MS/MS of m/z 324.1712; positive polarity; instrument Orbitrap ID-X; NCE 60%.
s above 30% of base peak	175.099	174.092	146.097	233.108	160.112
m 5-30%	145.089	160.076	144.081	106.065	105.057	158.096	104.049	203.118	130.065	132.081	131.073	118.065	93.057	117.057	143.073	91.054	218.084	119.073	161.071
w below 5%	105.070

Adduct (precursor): [M+H]+. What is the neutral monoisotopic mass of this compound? 323.1634. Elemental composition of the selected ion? C19H22N3O2+. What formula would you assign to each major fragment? 175.099 C11H13NO+, 174.092 C11H12NO+, 146.097 C10H12N+. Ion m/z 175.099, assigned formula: C11H13NO+. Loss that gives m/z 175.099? C8H9N2O. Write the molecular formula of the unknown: C19H21N3O2. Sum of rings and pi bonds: 11. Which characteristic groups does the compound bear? amide; lactam; aniline nitrogen; benzene ring. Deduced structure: NC(=O)c1cc(NC2CCCN(c3ccccc3)C2=O)ccc1C.
